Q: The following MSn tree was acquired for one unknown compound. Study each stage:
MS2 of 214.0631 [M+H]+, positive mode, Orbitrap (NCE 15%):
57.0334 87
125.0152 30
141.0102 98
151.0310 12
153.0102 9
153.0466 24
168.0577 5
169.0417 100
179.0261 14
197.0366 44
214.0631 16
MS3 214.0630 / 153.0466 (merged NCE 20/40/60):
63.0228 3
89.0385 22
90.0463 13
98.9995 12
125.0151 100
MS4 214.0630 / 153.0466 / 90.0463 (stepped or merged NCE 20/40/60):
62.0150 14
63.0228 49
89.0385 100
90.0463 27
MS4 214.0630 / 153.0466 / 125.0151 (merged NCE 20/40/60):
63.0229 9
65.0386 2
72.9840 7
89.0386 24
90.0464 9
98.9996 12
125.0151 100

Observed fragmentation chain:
C10H13ClNO2+, minus CH3NO2 gives C9H10Cl+, minus C2H4 gives C7H6Cl+
formula	C10H12ClNO2
class	Organic acids and derivatives / Carboxylic acids and derivatives
smiles	CCC(N)(C(=O)O)c1cccc(Cl)c1
